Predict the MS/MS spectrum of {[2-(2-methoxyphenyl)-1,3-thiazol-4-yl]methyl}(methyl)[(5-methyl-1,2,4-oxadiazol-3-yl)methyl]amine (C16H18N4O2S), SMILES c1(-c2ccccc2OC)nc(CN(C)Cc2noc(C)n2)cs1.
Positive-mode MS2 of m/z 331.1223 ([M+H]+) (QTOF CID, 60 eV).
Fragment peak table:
```
204.0484 ... 10 "C11H10NOS+"
189.0255 ... 4
170.0599 ... 3
161.0306 ... 3 "C9H7NS+"
160.0763 ... 4
144.0581 ... 3
134.0611 ... 84
134.0200 ... 2
133.0562 ... 10
131.0502 ... 3
119.0377 ... 9
117.0576 ... 2
116.0504 ... 4
115.0554 ... 5
107.0501 ... 100 "C7H7O+"
106.0660 ... 7
91.0420 ... 3
79.0552 ... 7 "C6H7+"
77.0394 ... 11 "C6H5+"
70.9961 ... 27
```
Ion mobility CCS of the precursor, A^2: 172.6
